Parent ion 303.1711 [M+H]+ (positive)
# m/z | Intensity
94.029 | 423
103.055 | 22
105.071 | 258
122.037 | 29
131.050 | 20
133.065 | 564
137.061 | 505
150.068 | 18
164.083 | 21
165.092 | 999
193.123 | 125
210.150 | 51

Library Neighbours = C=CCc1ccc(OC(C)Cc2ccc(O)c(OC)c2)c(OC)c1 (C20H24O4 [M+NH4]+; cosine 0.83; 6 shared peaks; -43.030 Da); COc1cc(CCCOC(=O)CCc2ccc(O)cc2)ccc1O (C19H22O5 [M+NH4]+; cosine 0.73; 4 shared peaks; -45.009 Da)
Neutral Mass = 302.1630
Formula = C17H22N2O3
Smiles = c1ccc(C(=O)NCCCc2ccc(OC)c(OCC)c2)[nH]1
Instrument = Bruker timsTOF Pro 2
Collision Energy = 40 eV
Ccs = 165.5
